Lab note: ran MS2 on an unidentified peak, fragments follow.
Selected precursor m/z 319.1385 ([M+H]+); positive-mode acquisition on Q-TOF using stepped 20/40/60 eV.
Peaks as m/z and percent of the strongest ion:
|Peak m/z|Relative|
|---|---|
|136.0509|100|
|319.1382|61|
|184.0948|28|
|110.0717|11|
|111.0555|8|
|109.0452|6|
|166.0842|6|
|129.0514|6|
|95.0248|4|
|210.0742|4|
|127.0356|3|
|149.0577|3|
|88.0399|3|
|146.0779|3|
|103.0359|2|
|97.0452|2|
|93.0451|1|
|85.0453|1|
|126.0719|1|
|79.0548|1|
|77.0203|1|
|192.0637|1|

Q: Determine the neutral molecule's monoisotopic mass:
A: 318.1304
Q: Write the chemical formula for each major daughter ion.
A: 184.0948 C7H13F3NO+; 136.0509 C6H6N3O+; 110.0717 C5H8N3+
Q: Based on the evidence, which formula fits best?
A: C13H17F3N4O2
Q: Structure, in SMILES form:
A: Cc1nccc(NC(=O)N2CCCC(O)(C(F)(F)F)CC2)n1
